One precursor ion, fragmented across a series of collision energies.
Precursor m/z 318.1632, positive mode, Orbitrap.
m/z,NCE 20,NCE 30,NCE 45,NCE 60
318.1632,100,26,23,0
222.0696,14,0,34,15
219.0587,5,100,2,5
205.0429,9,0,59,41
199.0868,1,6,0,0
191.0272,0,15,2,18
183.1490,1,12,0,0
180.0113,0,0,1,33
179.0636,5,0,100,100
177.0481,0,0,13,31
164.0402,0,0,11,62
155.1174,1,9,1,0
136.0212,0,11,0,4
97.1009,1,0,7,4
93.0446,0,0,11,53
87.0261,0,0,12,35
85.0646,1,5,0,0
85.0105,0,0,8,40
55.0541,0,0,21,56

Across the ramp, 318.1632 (C17H24N3OS+) is the base peak at the low end and 179.0636 (C9H11N2S+) at the high end.
ADDUCT: [M+H]+
FORMULA: C17H23N3OS
SMILES: CCc1nc(-n2cccc2)sc1C(=O)NC1CCC(C)CC1
NAME: 4-ETHYL-N-(4-METHYLCYCLOHEXYL)-2-(1H-PYRROL-1-YL)-1,3-THIAZOLE-5-CARBOXAMIDE
